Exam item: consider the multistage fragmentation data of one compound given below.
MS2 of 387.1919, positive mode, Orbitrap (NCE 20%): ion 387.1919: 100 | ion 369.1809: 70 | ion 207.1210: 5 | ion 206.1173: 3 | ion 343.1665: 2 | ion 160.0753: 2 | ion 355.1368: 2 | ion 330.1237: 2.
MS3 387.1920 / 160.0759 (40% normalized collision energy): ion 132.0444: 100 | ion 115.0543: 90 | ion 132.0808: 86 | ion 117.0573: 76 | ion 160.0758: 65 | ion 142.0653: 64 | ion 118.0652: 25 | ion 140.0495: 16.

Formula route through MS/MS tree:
C21H27N2O5+, minus C11H17NO4 gives C10H10NO+
Question: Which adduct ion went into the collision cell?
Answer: [M+NH4]+
Question: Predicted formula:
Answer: C21H23NO5
Question: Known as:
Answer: Fumaritridine
Question: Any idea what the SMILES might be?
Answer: COc1cc2c(cc1O)C1(OC)Cc3ccc4c(c3C1N(C)CC2)OCO4
